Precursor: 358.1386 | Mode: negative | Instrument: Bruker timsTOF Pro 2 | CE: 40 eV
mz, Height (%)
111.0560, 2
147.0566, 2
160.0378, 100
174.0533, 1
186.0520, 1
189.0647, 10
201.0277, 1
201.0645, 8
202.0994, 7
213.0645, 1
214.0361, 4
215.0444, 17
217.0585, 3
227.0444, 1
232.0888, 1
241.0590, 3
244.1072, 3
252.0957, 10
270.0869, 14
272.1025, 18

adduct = [M-H]-
neutral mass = 359.1457
precursor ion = C16H19F3N3O3-
fragments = 272.1025 C12H13F3N3O-; 270.0869 C12H11F3N3O-; 252.0957 C12H12F2N3O-; 215.0444 C9H6F3N2O-; 160.0378 C7H5F3N-
formula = C16H20F3N3O3
groups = carboxylic acid, amide, tertiary amine, pyridine, piperazine, trifluoromethyl
smiles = Cc1nc(C(F)(F)F)ccc1C(=O)N1CCN(C(C)CC(=O)O)CC1
